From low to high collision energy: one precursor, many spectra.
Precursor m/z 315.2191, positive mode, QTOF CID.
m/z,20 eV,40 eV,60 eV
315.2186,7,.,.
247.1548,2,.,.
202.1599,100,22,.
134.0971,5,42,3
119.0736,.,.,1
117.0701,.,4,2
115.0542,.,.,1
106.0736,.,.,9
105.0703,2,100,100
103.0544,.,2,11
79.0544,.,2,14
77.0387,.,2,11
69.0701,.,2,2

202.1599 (C14H20N+) rules the low-energy spectrum, and 105.0703 (C8H9+) rules the high-energy one.
Question: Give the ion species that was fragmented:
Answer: [M+H]+
Question: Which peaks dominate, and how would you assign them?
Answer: 202.1599 C14H20N+; 134.0971 C9H12N+; 105.0703 C8H9+; 103.0544 C8H7+; 79.0544 C6H7+; 77.0387 C6H5+
Question: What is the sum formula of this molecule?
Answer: C18H26N4O
Question: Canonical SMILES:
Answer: C(CN(Cc1nc(N(C)C)no1)C1CCCC1)c1ccccc1
